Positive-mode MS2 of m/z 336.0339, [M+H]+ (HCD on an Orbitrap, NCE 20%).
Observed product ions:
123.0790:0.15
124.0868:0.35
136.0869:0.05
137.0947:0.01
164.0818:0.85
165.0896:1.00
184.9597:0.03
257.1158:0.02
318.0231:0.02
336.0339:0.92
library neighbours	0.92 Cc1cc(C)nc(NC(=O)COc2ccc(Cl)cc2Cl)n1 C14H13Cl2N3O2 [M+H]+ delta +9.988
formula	C14H14BrN3O2
precursor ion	C14H15BrN3O2+
fragments	184.9597 C7H6BrO+; 165.0896 C8H11N3O+; 164.0818 C8H10N3O+; 136.0869 C7H10N3+; 124.0868 C6H10N3+; 123.0790 C6H9N3+
groups	amide, benzene ring, pyrimidine, aryl bromide
smiles	Cc1cc(C)nc(NC(=O)COc2ccc(Br)cc2)n1
